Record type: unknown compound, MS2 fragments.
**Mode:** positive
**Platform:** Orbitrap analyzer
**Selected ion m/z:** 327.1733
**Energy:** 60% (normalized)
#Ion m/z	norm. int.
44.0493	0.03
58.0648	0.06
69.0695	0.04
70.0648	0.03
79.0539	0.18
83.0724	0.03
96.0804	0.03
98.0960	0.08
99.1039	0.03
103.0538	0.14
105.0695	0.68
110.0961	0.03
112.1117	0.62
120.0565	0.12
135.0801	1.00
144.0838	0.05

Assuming [M+H]+, what neutral mass results? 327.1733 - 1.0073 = 326.1660 Da.
Candidates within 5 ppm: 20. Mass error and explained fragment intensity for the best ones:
C16H26N2O3S -1.2 ppm, 100%
C14H20F2N6O -2.0 ppm, 98%
C24H22O -3.2 ppm, 69%
C18H27ClO3 +3.5 ppm, 69%
C16H24ClFN4 -4.1 ppm, 95%
m/z 144.0838 fits C16H26N2O3S (as C7H14NS+) and rules out C14H20F2N6O.
Final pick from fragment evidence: C16H26N2O3S, at -1.2 ppm, RDBE 5.
Annotated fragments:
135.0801 C9H11O+, loss of C7H16N2O2S
120.0565 C8H8O+, loss of C8H19N2O2S
112.1117 C7H14N+, loss of C9H13NO3S
105.0695 C8H9+, loss of C8H18N2O3S
103.0538 C8H7+, loss of C8H20N2O3S
98.0960 C6H12N+, loss of C10H15NO3S
79.0539 C6H7+, loss of C10H20N2O3S
Matched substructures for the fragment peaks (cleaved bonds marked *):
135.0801 *CCc1ccc(OC)cc1
120.0565 *Cc1ccc(OC)cc1
112.1117 *CC1CCN(C)CC1
105.0695 *CCc1ccc(*)cc1
Formula C16H26N2O3S - structure c1(CCS(=O)(=O)NCC2CCN(C)CC2)ccc(OC)cc1.
Closely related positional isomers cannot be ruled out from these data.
